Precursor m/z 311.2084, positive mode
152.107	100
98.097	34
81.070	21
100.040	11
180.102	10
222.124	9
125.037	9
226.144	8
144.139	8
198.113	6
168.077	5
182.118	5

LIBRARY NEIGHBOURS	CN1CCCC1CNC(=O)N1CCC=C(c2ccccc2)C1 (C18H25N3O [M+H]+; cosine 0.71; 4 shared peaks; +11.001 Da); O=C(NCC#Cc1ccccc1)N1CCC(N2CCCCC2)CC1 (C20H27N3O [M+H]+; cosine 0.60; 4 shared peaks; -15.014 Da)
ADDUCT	[M+H]+
CANDIDATE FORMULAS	C12H27FN4O4 (-1.6 ppm), C15H26N4O3 (+2.0 ppm), C15H26F4N2 (-6.7 ppm); 14 CHNOPSFCl formulas within 10 ppm
FORMULA	C15H26N4O3
FRAGMENTS	222.124 C11H16N3O2+, 180.102 C10H14NO2+, 152.107 C9H14NO+, 98.097 C6H12N+, 81.070 C6H9+
GROUPS	amide, piperidine
SMILES	CCOCC1CCCCN1C(=O)CCc1nc(N(C)C)no1
NAME	3-[3-(dimethylamino)-1,2,4-oxadiazol-5-yl]-1-[2-(ethoxymethyl)piperidin-1-yl]propan-1-one
INSTRUMENT	Bruker timsTOF Pro 2
COLLISION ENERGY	40 eV
CCS	175.1
